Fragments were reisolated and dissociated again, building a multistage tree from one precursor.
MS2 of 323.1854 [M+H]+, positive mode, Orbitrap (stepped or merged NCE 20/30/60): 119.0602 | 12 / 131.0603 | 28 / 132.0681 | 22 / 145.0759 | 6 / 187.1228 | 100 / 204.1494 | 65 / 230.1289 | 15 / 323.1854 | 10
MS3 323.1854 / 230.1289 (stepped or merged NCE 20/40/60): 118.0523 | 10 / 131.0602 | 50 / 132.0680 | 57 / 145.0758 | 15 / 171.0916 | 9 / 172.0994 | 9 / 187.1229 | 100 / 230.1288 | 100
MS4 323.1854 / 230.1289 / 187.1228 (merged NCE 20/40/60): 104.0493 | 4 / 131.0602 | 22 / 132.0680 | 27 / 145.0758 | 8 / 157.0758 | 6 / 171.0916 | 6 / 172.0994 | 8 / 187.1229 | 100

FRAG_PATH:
C19H23N4O+, minus C6H7N gives C13H16N3O+, minus CHNO gives C12H15N2+
Best-fit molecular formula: C19H22N4O. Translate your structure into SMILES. CCC(C)C(NC(=O)Nc1ccccc1)c1nc2ccccc2[nH]1.
